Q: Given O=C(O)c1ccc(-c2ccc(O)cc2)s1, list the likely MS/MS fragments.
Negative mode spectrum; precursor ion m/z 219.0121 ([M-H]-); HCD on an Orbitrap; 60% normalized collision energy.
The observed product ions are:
high (>30%) | 175.0220 [C10H7OS-] 174.0141 [C10H6OS-] 143.0499 117.0343 56.9800
mid (5-30%) | 147.0271 [C9H7S-] 146.0192 [C9H6S-] 141.0343 129.0342 115.0549 68.9800
low (<5%) | 130.0419 84.9750
